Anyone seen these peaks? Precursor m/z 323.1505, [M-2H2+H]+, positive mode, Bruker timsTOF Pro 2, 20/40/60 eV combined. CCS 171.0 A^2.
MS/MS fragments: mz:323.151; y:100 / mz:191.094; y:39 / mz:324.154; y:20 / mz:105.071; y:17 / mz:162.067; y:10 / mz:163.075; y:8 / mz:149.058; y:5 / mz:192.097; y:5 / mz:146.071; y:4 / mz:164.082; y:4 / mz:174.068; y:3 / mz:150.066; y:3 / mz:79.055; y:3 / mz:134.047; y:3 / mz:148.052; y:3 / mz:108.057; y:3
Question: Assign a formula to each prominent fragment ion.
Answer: 191.094 C9H11N4O+, 162.067 C8H8N3O+, 105.071 C8H9+
Question: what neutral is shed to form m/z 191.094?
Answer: C9H8O
Question: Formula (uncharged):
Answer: C18H22N4O2
Question: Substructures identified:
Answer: amide; lactam; benzene ring; imidazole
Question: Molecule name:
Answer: N-[(2R,3R)-2-(1-methyl-1H-imidazol-5-yl)-6-oxopiperidin-3-yl]-2-(2-methylphenyl)acetamide
Question: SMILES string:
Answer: C(=O)(Cc1ccccc1C)NC1CCC(=O)NC1c1cncn1C
